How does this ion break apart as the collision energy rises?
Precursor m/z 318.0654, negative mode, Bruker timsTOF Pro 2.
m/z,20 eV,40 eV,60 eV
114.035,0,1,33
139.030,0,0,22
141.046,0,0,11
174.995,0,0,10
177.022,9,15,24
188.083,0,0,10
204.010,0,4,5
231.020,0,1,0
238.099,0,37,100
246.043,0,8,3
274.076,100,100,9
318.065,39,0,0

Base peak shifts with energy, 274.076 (C14H13ClN3O-) first, then 238.099 (C14H12N3O-) at the top of the ramp.
Q: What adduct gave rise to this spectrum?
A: [M-H]-
Q: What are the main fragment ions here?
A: 274.076 C14H13ClN3O-; 238.099 C14H12N3O-; 177.022 C9H6ClN2-; 141.046 C9H5N2-; 139.030 C9H3N2-
Q: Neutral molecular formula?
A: C15H14ClN3O3
Q: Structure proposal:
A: O=C(O)C1CCCN1C(=O)c1cc(-c2ccccc2Cl)[nH]n1
